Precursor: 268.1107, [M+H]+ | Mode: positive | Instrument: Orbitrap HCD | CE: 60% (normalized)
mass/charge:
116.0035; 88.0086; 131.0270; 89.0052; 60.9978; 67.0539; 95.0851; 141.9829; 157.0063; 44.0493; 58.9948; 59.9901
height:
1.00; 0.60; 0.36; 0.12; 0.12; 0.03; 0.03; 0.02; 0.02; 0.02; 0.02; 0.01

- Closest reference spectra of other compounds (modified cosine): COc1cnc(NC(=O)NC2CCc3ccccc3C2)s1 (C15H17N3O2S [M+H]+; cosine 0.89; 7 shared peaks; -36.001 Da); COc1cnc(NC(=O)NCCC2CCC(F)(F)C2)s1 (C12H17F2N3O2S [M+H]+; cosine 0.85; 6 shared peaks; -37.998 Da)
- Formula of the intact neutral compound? C12H17N3O2S
- Calc. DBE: 6
- Substructure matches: methoxy, urea, thiazole
- Enter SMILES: COc1cnc(NC(=O)NCC2CC=CCC2)s1
